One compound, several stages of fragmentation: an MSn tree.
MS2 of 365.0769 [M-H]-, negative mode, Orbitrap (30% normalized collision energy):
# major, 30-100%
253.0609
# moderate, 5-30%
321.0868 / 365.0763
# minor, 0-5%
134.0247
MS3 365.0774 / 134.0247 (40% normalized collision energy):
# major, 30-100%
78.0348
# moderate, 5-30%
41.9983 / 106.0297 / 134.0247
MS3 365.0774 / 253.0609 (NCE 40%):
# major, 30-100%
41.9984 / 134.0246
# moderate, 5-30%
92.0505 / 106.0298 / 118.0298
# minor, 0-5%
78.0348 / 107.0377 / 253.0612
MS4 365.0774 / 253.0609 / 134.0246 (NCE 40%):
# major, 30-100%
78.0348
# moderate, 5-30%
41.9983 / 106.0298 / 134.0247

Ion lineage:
C19H13N2O6-, minus C12H9NO4 gives C7H4NO2-
C19H13N2O6-, minus C5H4O3 gives C14H9N2O3-, minus C7H5NO gives C7H4NO2-
1. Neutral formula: C19H14N2O6
2. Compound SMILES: O=C(Nc1cccc(C(=O)Nc2ccc(O)c(C(=O)O)c2)c1)c1ccco1
